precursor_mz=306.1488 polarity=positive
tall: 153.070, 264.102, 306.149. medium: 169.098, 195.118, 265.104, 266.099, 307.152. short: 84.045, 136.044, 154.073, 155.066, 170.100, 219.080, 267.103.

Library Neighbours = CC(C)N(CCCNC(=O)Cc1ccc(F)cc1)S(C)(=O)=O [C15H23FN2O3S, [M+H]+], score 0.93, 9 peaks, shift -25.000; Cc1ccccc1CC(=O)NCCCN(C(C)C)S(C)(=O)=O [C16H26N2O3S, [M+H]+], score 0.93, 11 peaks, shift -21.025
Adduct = [M+H]+
Formula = C12H23N3O4S
Neutral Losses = C3H6 (propene) to 264.102
Smiles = C1(=O)CCC(C(=O)NCCCN(C(C)C)S(C)(=O)=O)N1
Name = 5-oxo-N-{3-[N-(propan-2-yl)methanesulfonamido]propyl}pyrrolidine-2-carboxamide
Instrument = Bruker timsTOF Pro 2
Collision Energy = 20 eV
Ccs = 157.7
